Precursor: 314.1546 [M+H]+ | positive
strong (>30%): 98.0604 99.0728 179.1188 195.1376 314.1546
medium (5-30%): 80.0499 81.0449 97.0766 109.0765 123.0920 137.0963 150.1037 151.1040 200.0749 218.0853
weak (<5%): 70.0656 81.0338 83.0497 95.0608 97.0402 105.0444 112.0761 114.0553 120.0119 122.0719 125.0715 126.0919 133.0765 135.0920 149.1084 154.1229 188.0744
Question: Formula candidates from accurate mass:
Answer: C12H17F2N7O (+3.4 ppm), C14H23N3O3S (+4.2 ppm), C15H16FN7 (+7.0 ppm); 34 CHNOPSFCl formulas within 10 ppm
Question: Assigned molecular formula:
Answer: C14H23N3O3S
Question: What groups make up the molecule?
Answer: sulfonamide; pyrazole
Question: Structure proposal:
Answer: C=CCCS(=O)(=O)NC1CCCOC1c1cnn(CC)c1
Question: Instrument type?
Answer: Bruker timsTOF Pro 2
Question: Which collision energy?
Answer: 20/40/60 eV combined
